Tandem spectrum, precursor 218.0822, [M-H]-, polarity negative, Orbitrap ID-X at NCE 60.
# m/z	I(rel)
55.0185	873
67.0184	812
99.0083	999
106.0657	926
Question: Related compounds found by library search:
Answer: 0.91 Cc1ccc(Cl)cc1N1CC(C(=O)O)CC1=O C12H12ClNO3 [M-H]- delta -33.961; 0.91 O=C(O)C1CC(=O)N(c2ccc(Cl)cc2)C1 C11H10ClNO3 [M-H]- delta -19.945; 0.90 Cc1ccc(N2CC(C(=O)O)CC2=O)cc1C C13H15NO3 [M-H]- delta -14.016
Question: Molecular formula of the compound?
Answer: C12H13NO3
Question: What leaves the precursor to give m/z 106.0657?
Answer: C5H4O3
Question: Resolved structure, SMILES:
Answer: Cc1ccccc1N1CC(C(=O)O)CC1=O
